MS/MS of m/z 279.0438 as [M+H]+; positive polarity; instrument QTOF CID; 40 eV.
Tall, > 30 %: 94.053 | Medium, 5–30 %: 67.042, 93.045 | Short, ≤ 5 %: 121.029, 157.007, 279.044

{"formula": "C12H10N2O4S", "groups": "sulfonamide, benzene ring, pyridine", "smiles": "O=S(=O)(Nc1cccnc1)c1ccc2c(c1)OCO2"}
